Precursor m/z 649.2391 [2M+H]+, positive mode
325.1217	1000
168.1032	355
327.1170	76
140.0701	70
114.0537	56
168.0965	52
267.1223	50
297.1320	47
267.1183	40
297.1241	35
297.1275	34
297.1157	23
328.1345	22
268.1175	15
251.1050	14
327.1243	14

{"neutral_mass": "324.1144", "formula": "C15H20N2O4S", "fragments": "325.1217 C15H21N2O4S+; 168.1032 C9H14NO2+; 140.0701 C7H10NO2+", "smiles": "O=C1OCCC1N1CCCC(NS(=O)(=O)c2ccccc2)C1", "instrument": "Bruker timsTOF Pro 2", "collision_energy": "20/40/60 eV combined"}
